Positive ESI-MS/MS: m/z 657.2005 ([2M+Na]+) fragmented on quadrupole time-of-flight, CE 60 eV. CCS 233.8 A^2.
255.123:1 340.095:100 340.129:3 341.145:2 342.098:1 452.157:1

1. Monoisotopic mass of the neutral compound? 317.1063
2. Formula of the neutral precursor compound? C17H16FNO4
